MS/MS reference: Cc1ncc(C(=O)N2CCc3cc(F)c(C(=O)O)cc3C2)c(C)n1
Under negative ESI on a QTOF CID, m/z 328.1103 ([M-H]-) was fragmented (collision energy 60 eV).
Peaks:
101.0386 43 C8H5-
107.0607 100 C6H7N2-
120.0529 26
121.0472 35 C8H6F-
130.0655 71 C9H8N-
155.0622 47
CCS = 205.7
